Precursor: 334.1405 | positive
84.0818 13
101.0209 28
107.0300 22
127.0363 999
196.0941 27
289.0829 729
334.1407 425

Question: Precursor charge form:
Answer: [M+H]+
Question: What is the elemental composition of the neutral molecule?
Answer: C14H21F2N3O2S
Question: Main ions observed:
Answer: 289.0829 C12H15F2N2O2S+, 127.0363 C7H5F2+
Question: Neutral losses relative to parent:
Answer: C2H7N (dimethylamine or ethylamine) to 289.0829
Question: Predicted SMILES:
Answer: CN(C)S(=O)(=O)NC1CCCN(Cc2c(F)cccc2F)C1
Question: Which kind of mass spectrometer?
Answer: Bruker timsTOF Pro 2
Question: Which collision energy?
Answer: stepped 20/40/60 eV
Question: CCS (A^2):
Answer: 172.7
